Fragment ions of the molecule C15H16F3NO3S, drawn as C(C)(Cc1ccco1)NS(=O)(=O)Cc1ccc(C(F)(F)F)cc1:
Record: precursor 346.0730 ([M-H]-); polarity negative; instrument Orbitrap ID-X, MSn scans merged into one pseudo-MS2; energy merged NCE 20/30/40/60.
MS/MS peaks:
63.9623 44 O2S-
64.9700 46 HO2S-
77.9654 11 NO2S-
77.9780 17 CH2O2S-
78.9732 100 HNO2S-
79.9573 21 O3S-
104.9890 9 C2H3NO2S-
105.9962 25 C2H4NO2S-
159.0425 23 C8H6F3-
238.0152 97 C8H7F3NO2S-
264.0306 26 C13H8F2NOS-
346.0720 54 C15H15F3NO3S-
